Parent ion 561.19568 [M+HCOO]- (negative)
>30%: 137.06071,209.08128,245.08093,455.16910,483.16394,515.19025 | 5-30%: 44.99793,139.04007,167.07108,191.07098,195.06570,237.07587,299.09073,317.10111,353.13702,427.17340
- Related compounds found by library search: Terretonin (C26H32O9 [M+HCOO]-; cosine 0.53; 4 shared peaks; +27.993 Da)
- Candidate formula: C27H32O10
- Label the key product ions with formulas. 515.19025 C27H31O10-; 209.08128 C11H13O4-; 137.06071 C8H9O2-
- How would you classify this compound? Fatty Acyls / Eicosanoids
- Identify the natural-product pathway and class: Terpenoids / Triterpenoids / Limonoids
- Structure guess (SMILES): C(O)(C(=O)OC)C1C2(C)CC3(O)C(C(=O)C2O)C24OC25CC(=O)OC(c2ccoc2)C5(C)CCC4C13C
- Which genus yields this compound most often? Khaya
- Instrument: Orbitrap ID-X
- CE: 20% (normalized)
